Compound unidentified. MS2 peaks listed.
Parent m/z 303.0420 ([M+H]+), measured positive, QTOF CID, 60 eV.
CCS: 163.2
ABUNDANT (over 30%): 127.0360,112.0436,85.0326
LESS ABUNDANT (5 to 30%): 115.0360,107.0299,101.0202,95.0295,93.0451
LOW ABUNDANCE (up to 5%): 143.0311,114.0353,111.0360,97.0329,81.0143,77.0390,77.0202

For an [M+H]+ ion, the uncharged species has mass 303.0420 - 1.0073 = 302.0347 Da.
72 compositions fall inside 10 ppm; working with C12H9F3N2O2S (+3.4 ppm; RDBE 8).
Fragment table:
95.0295 C6H4F+, loss of C6H6F2N2O2S
93.0451 C5H5N2+, loss of C7H5F3O2S
Which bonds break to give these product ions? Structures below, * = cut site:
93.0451 *Nc1ccncc1*
Correct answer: Cc1cc(S(=O)(=O)Nc2ccncc2F)c(F)cc1F with formula C12H9F3N2O2S
